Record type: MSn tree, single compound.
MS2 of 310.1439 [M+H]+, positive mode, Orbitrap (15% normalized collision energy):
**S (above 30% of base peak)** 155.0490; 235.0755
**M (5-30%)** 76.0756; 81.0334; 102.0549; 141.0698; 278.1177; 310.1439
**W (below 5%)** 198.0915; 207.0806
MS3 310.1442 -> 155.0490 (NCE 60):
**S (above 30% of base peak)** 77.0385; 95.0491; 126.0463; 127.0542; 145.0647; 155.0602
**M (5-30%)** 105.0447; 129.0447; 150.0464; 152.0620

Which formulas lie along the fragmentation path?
C19H20NO3+ -(C8H13NO2)-> C11H7O+
FORMULA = C19H19NO3
SMILES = COCCN(Cc1ccoc1)C(=O)c1cccc2ccccc12
